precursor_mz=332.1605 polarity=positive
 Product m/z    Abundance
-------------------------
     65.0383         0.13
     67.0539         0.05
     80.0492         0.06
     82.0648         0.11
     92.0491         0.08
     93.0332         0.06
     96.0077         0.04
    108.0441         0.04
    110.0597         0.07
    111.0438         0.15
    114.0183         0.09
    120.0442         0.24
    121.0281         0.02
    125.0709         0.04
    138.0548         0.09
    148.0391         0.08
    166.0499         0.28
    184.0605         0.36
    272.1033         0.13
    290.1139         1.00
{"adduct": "[M+H]+", "formula": "C17H21N3O4", "fragments": "290.1139 C14H16N3O4+, 166.0499 C8H8NO3+, 120.0442 C7H6NO+", "neutral_losses": "C3H6 (propene) to 290.1139", "groups": "amide, pyridine", "smiles": "CC(C)Oc1cc(CNC(=O)c2ncoc2C2CCCO2)ccn1", "name": "5-(oxolan-2-yl)-N-{[2-(propan-2-yloxy)pyridin-4-yl]methyl}-1,3-oxazole-4-carboxamide", "instrument": "Orbitrap ID-X", "collision_energy": "NCE 20/30/60 merged"}
